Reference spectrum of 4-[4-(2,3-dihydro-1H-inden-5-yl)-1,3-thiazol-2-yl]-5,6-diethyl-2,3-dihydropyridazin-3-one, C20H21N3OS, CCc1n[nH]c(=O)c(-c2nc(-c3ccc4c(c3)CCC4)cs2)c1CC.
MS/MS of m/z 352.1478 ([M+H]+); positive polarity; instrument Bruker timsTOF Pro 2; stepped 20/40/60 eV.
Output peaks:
131.0861 11
141.0704 8
142.0777 6
147.0269 31
175.0581 12
178.0983 7
252.0842 12
352.1483 100 C20H22N3OS+
